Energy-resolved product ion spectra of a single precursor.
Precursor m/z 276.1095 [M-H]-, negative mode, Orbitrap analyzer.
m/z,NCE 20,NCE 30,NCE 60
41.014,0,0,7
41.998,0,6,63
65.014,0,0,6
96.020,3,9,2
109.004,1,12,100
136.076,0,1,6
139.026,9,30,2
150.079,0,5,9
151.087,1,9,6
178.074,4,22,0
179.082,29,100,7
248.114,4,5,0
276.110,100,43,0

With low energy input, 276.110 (C12H14N5O3-) is the prominent product ion; with high energy input, 109.004 (C4HN2O2-) is.
Identify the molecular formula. C12H15N5O3
Structure, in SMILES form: O=C(NCc1nc(=O)[nH][nH]1)c1coc(C2CCCC2)n1
